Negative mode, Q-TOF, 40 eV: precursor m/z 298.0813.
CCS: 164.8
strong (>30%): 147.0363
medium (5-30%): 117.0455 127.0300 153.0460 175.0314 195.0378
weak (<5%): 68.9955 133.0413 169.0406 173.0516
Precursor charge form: [M-H]-. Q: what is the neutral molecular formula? C13H12F3N3O2. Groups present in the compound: amide, aniline nitrogen, benzene ring, trifluoromethyl. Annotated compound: 3-methyl-N-{2-[(2,2,2-trifluoroethyl)amino]phenyl}-1,2-oxazole-5-carboxamide. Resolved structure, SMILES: N(CC(F)(F)F)c1ccccc1NC(=O)c1cc(C)no1.
